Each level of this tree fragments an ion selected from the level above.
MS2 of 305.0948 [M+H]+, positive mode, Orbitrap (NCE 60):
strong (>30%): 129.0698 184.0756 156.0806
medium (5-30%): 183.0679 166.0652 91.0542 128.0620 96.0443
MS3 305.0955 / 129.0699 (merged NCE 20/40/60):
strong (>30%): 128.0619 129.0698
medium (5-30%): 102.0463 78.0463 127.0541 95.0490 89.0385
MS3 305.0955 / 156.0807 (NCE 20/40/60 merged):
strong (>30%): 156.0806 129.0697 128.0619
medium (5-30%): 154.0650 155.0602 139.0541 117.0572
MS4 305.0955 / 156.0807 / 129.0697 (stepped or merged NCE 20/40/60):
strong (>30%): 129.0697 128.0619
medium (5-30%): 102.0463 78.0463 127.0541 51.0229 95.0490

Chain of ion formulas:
C15H17N2O3S+, minus C4H7NO3S gives C11H10N+, minus CHN gives C10H9+
formula: C15H16N2O3S
name: N-[(2-PHENOXYPYRIDIN-3-YL)METHYL]CYCLOPROPANESULFONAMIDE
smiles: O=S(=O)(NCc1cccnc1Oc1ccccc1)C1CC1
